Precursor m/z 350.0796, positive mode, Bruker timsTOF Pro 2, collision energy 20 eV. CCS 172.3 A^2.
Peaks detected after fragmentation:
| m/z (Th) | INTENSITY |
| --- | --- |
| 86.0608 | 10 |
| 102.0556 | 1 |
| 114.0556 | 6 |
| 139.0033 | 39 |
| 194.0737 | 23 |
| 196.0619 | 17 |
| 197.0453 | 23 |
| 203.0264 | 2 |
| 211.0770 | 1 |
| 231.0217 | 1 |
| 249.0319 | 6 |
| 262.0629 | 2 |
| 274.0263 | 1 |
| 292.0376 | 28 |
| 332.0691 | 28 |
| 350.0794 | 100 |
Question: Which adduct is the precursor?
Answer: [M+H]+
Question: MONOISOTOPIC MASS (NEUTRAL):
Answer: 349.0717
Question: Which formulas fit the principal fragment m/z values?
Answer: 332.0691 C17H15ClNO4+; 292.0376 C14H11ClNO4+; 139.0033 C6H3O4+
Question: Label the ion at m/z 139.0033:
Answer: C6H3O4+
Question: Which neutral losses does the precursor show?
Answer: H2O (water) to 332.0691
Question: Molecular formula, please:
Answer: C17H16ClNO5
Question: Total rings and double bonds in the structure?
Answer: 10
Question: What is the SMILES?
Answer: CC1COC(c2cccc(Cl)c2)CN1C(=O)c1cc(C(=O)O)co1
